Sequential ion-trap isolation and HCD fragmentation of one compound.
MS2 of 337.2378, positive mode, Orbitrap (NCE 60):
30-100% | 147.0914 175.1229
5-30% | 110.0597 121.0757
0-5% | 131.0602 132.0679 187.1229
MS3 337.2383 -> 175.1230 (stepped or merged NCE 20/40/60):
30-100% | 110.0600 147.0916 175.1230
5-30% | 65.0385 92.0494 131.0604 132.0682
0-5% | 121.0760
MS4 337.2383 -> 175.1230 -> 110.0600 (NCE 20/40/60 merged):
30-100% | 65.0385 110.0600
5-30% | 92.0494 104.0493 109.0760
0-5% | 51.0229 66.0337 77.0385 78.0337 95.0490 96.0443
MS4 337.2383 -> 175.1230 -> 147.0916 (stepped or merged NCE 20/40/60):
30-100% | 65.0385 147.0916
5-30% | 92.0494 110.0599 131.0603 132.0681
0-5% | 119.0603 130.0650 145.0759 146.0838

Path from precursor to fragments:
C21H29N4+ -(C10H14N2)-> C11H15N2+ -(C2H4)-> C9H11N2+
Adduct: [M+H]+
Formula: C21H28N4
Smiles: c1ccc(CN2CCN(c3ccccc3)CC2)c(N2CCCCC2)n1
Name: 1-phenyl-4-{[2-(1-piperidinyl)-3-pyridinyl]methyl}piperazine
